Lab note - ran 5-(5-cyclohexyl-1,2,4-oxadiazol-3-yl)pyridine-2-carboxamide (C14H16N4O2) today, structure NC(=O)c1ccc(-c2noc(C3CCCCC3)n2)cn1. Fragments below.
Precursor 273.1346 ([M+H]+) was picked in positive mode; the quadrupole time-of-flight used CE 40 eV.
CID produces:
strong (>30%): 83.086 228.114
medium (5-30%): 246.125
weak (<5%): 116.038
Collision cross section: 170.3
